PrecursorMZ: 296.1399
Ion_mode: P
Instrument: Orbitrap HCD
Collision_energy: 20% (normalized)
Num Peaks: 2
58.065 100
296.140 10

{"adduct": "[M+H]+", "neutral_mass": "295.1321", "candidate_formulas": "C10H17N9S (-0.5 ppm), C11H23Cl2N5 (-1.4 ppm), C17H17N3O2 (+1.9 ppm), C14H18FN3O3 (-2.0 ppm), C9H18F5N3O2 (+2.4 ppm); 13 CHNOPSFCl formulas within 5 ppm", "formula": "C17H17N3O2", "fragments": "58.065 C3H8N+", "name": "PJ34", "smiles": "CN(C)CC(=O)Nc1ccc2[nH]c(=O)c3ccccc3c2c1"}
